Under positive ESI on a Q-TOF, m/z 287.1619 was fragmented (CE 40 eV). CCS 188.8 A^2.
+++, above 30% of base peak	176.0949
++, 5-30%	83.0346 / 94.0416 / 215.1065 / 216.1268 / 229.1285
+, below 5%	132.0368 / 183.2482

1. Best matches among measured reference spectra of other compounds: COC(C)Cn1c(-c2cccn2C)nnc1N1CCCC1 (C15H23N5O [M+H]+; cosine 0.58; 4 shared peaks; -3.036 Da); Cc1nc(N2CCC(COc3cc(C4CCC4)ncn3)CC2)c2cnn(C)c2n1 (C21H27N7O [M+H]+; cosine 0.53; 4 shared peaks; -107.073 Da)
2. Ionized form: [M+H]+
3. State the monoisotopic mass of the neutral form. 286.1542
4. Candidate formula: C14H18N6O
5. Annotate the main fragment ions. 176.0949 C8H10N5+
6. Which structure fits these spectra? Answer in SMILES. CC1NC(=O)CCC1Nc1nccn2c(C3CC3)nnc12
